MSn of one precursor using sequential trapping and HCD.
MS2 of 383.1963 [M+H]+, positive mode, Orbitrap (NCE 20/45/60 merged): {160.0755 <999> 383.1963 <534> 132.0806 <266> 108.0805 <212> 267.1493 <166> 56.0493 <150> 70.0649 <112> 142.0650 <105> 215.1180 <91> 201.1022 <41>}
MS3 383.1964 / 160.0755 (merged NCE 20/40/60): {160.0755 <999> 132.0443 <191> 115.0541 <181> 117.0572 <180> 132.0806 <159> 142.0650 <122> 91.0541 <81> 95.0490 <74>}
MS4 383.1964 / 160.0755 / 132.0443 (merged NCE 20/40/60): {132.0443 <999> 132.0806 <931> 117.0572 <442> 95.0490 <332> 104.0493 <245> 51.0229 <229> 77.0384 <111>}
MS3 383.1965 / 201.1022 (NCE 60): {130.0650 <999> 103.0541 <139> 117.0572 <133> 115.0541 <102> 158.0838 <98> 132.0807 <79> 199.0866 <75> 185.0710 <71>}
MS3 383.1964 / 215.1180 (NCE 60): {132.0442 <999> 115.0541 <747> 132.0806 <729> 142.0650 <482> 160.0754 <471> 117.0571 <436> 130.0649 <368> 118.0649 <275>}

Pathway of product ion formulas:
C22H27N2O4+, minus C12H17NO3 gives C10H10NO+, minus C2H4 gives C8H6NO+
C22H27N2O4+, minus C10H14O3 gives C12H13N2O+
C22H27N2O4+, minus C9H12O3 gives C13H15N2O+
{"formula": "C22H26N2O4", "class": "Indolizidines", "np_class": "Alkaloids / Tryptophan alkaloids / Simple oxindole alkaloids", "smiles": "c12ccccc1C1(CCN3CC(C=C)C(C(=COC)C(=O)OC)CC31)C(=O)N2"}
